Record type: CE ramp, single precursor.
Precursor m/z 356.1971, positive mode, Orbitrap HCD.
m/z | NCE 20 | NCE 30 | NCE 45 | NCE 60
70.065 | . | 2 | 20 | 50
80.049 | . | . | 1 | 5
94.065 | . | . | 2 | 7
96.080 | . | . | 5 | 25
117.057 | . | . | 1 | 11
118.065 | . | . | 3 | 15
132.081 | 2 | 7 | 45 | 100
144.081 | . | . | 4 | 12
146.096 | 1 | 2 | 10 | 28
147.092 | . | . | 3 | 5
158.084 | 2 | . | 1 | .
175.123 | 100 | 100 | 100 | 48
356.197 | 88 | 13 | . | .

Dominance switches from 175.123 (C11H15N2+) to 132.081 (C9H10N+) across the collision energy range.
adduct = [M+H]+
fragments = 175.123 C11H15N2+; 146.096 C10H12N+; 144.081 C10H10N+; 132.081 C9H10N+; 118.065 C8H8N+; 117.057 C8H7N+; 96.080 C6H10N+; 70.065 C4H8N+
formula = C20H25N3O3
smiles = COc1ccc(NC(=O)CN2CCC(c3ccccn3)CC2)cc1OC
